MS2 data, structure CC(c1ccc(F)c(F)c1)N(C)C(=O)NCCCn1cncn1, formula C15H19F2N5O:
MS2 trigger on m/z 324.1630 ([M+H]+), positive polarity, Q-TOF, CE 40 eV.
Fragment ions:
MINOR, <5%: [70.0404 [C2H4N3+]; 115.0358 [C6H5F2+]; 91.0546 [C7H7+]]
INTERMEDIATE, 5-30%: [110.0717 [C5H8N3+]; 153.0779 [C6H9N4O+]; 121.0451 [C8H6F+]; 101.0390 [C8H5+]; 87.0554 [C3H7N2O+]]
DOMINANT, >30%: [141.0515 [C8H7F2+]; 115.0870 [C5H11N2O+]]
CCS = 173.8
